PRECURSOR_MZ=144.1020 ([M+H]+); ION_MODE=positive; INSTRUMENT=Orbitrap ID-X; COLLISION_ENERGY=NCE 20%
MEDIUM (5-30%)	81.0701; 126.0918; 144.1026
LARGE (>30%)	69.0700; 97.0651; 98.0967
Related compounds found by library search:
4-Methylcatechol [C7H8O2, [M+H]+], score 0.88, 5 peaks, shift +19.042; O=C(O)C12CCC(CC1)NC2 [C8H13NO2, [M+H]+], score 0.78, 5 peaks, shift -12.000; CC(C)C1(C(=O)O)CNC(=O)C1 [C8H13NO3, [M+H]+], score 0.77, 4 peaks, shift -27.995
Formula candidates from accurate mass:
C7H13NO2 (+0.7 ppm)
Composition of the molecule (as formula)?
C7H13NO2
Q: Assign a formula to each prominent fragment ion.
98.0967 C6H12N+; 97.0651 C6H9O+; 69.0700 C5H9+
Enter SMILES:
NCC1(C(=O)O)CCCC1
